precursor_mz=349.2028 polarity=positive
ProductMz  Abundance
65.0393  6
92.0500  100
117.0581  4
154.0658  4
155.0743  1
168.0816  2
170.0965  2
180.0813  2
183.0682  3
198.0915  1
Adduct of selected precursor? [M+H]+
What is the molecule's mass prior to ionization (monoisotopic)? 348.1950
Formulas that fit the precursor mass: C15H29ClF4N2 (0.0 ppm), C21H24N4O (+1.5 ppm), C15H29ClN4O3 (+7.8 ppm); 35 CHNOPSFCl formulas within 10 ppm
Which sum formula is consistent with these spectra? C21H24N4O
What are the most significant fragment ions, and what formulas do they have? 154.0658 C11H8N+, 117.0581 C8H7N+, 92.0500 C6H6N+, 65.0393 C5H5+
Which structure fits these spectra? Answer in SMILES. Cn1cc(C2CCCN2Cc2ccc(OCc3ccccn3)cc2)cn1
Instrument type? Bruker timsTOF Pro 2
Energy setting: 60 eV
CCS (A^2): 191.2
